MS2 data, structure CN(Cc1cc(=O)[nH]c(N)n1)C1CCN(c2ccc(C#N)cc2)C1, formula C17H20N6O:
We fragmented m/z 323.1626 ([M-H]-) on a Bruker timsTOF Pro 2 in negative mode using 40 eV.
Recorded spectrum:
{"peakList": {"111.056": 65, "117.045": 52, "120.020": 17, "123.043": 55, "151.087": 27, "153.078": 17, "281.141": 100, "323.164": 33}}
Collision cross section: 186.4
